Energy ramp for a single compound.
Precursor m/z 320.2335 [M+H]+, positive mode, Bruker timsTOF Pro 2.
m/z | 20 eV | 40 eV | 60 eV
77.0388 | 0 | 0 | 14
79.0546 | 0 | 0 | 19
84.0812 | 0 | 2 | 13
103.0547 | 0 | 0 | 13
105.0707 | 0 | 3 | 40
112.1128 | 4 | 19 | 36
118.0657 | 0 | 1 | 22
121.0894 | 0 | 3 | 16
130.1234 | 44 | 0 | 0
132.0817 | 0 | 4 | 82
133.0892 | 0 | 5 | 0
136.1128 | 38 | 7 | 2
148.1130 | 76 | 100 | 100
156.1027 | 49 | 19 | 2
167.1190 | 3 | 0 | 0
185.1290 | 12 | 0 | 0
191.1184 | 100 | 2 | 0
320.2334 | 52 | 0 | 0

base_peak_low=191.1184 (C11H15N2O+); base_peak_high=148.1130 (C10H14N+)
Assign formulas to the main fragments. 191.1184 C11H15N2O+, 185.1290 C9H17N2O2+, 156.1027 C8H14NO2+, 148.1130 C10H14N+, 136.1128 C9H14N+, 132.0817 C9H10N+, 130.1234 C7H16NO+, 121.0894 C8H11N+
Elemental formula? C18H29N3O2
Output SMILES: C(=O)(NCc1ccc(C)cc1N(C)C)N1CCCC1C(C)(C)O
